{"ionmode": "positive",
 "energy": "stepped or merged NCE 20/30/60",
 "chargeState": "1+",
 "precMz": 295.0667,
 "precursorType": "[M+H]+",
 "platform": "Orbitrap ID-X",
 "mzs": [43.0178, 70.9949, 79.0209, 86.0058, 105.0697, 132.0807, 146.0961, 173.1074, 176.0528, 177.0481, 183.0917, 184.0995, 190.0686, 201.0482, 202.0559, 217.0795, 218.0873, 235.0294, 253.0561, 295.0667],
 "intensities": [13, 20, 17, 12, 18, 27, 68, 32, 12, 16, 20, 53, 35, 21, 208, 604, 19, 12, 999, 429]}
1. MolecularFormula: C14H15ClN2OS
2. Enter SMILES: CC(=O)N(c1ccc(C)c(C)c1)c1nc(CCl)cs1
